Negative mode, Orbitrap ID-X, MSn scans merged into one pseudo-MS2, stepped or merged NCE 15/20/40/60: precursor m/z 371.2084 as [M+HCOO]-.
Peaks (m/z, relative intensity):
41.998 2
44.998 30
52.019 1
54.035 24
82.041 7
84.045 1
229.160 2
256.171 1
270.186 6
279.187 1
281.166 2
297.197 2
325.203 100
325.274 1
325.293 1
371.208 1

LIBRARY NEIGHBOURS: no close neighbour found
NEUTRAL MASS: 326.2107
FORMULA: C19H26N4O
NEUTRAL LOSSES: CH2O2 (formic acid from the adduct) to 325.203
SMILES: Cn1nncc1CNC(=O)c1ccc2c(c1)C(C)(C)CCC2(C)C
